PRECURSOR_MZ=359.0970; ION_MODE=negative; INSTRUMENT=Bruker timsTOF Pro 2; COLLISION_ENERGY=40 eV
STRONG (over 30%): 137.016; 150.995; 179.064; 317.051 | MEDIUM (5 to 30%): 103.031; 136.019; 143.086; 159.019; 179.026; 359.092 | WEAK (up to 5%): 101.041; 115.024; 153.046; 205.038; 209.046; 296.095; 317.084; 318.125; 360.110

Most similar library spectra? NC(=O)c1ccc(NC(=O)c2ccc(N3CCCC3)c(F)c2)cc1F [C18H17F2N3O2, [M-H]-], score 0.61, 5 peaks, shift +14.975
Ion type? [M-H]-
Molecular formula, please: C19H18ClFN2O2
Elemental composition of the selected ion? C19H17ClFN2O2-
Peak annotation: 317.051 C16H11ClFN2O2-; 296.095 C17H13FN2O2-; 179.064 C11H12Cl-; 179.026 C8H4FN2O2-; 159.019 C8H3N2O2-; 150.995 C8H4ClO-; 143.086 C11H11-; 103.031 C6H3N2-
RDB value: 11
Identify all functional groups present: amide; benzene ring; aryl fluoride; aryl chloride
Output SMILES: CC1CC(C(=O)Nc2ccc(F)c(C(N)=O)c2)(c2cccc(Cl)c2)C1
